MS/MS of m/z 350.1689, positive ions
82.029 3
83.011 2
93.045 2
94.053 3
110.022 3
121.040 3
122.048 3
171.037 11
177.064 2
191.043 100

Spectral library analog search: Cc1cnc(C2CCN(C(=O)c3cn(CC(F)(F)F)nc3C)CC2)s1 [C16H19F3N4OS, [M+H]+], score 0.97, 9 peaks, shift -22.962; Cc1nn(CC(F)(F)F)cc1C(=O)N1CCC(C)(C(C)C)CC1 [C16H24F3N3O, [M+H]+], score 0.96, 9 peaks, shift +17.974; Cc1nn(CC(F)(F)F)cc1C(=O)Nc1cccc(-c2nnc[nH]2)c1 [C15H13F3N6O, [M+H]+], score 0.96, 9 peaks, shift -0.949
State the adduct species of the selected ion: [M+H]+
Which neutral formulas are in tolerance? C15H22F3N3O3 (+0.9 ppm), C20H25ClFNO (+2.2 ppm), C13H27N5O2S2 (+2.9 ppm); 51 CHNOPSFCl formulas within 10 ppm
Formula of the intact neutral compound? C15H22F3N3O3
Precursor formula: C15H23F3N3O3+
Structure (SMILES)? COCC1CN(C(=O)c2cn(CC(F)(F)F)nc2C)CC(C)(C)O1
Instrument: Bruker timsTOF Pro 2
Which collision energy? 60 eV
CCS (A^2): 175.2
